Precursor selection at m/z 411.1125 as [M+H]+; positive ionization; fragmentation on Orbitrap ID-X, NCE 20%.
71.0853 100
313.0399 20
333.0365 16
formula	C21H24Cl2O4
smiles	CCC(C)(C)C(=O)OC1=C(c2ccc(Cl)cc2Cl)C(=O)OC12CCCCC2
name	spirodiclofen
